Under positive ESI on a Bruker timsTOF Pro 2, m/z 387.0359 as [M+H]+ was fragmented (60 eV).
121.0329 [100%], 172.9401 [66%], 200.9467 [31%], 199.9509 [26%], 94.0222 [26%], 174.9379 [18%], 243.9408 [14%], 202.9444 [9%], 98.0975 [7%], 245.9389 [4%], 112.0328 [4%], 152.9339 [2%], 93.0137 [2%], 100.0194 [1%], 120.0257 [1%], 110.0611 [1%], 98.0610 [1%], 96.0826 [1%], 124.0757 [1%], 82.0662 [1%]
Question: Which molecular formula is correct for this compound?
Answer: C15H16BrFN2O4
Question: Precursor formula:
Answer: C15H17BrFN2O4+
Question: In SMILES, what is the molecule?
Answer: CC1CN(C(=O)Cn2c(=O)oc3cc(Br)c(F)cc32)CC(C)O1
